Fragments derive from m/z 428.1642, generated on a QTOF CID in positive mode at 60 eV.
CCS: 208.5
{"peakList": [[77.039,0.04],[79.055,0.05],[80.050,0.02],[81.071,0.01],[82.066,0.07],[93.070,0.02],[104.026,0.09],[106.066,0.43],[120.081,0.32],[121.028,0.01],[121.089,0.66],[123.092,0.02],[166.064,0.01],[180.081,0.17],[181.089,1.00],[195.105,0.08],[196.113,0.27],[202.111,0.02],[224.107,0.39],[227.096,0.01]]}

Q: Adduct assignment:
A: [M+H]+
Q: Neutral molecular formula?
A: C22H25N3O4S
Q: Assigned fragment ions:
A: 180.081 C13H10N+, 121.089 C8H11N+, 120.081 C8H10N+, 106.066 C7H8N+, 82.066 C5H8N+, 79.055 C6H7+, 77.039 C6H5+
Q: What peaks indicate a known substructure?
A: 77.039 = phenyl
Q: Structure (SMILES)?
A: Cc1ccc(NS(=O)(=O)c2ccc(C(=O)N3C4CCC3CC(=O)NC4)cc2)cc1C
